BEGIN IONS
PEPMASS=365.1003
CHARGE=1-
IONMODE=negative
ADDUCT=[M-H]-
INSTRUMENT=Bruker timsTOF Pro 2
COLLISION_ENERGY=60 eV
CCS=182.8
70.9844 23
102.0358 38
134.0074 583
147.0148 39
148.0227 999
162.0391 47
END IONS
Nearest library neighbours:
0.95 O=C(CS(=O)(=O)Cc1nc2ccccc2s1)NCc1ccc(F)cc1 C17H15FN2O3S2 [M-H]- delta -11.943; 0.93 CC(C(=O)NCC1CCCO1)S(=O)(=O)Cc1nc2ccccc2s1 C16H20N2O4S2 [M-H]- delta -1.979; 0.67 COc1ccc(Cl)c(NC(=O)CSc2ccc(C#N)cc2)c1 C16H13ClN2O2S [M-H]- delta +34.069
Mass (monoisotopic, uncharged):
366.1072
Which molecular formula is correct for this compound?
C17H22N2O3S2
What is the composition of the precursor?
C17H21N2O3S2-
Write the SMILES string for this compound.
CC1CCCCC1NC(=O)CS(=O)(=O)Cc1nc2ccccc2s1
Compound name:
2-[(1,3-benzothiazol-2-yl)methanesulfonyl]-N-(2-methylcyclohexyl)acetamide
